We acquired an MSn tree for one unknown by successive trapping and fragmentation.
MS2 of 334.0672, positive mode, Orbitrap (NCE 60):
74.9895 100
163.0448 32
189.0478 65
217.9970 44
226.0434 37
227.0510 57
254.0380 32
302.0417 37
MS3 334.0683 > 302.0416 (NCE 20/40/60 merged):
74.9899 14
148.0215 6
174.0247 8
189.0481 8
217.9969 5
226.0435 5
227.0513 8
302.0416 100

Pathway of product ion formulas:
C15H16N3O2S2+ -(CH4O)-> C14H12N3OS2+
In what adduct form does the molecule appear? [M+H]+
Which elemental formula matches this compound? C15H15N3O2S2
Elucidated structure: c1(-n2nc(SC)c(C(=O)OC)c2C)nc2c(C)cccc2s1
State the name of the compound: methyl 5-methyl-1-(4-methyl-1,3-benzothiazol-2-yl)-3-(methylsulfanyl)-1H-pyrazole-4-carboxylate
